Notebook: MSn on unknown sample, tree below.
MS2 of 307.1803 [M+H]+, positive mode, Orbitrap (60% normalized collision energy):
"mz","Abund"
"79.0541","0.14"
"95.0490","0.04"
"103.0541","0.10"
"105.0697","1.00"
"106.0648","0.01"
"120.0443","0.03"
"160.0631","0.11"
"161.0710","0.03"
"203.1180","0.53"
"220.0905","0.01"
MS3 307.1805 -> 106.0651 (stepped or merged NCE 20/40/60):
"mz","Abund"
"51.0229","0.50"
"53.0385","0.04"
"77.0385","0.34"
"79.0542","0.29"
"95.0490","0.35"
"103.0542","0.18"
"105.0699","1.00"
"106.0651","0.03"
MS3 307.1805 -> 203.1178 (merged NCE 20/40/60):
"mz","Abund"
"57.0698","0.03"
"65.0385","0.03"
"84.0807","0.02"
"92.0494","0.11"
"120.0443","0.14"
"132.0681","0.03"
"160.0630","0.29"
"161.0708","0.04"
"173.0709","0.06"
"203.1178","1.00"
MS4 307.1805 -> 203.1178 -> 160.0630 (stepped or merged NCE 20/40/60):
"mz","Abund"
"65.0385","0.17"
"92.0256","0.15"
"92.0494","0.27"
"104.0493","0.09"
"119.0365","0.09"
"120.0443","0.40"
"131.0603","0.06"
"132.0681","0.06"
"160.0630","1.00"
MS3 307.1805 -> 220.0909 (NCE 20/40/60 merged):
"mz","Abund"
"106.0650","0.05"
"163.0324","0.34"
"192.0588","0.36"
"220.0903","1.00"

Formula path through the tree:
C20H23N2O+ -(C8H8)-> C12H15N2O+ -(C3H7)-> C9H8N2O+
{"formula": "C20H22N2O", "smiles": "O=c1c2ccccc2nc(CCCC)n1CCc1ccccc1", "name": "2-butyl-3-(2-phenylethyl)-4(3H)-quinazolinone"}
